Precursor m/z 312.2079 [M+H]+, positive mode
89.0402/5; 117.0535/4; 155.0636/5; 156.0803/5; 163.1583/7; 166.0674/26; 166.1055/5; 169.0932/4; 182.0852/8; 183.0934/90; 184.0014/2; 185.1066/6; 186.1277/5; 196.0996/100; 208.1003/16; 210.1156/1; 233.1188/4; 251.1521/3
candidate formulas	C16H26FN3O2 (-0.9 ppm), C17H30NO2P (-2.5 ppm), C19H25N3O (+2.8 ppm), C14H31FNO3P (-6.2 ppm), C13H30ClN3O3 (+9.8 ppm); 15 CHNOPSFCl formulas within 10 ppm
formula	C19H25N3O
fragments	208.1003 C14H12N2+; 196.0996 C13H12N2+; 183.0934 C12H11N2+
smiles	CN(C)Cc1cccc(-c2ccc(NCC3CCCO3)nc2)c1
name	5-{3-[(dimethylamino)methyl]phenyl}-N-[(oxolan-2-yl)methyl]pyridin-2-amine
instrument	Bruker timsTOF Pro 2
collision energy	40 eV
ccs	256.3
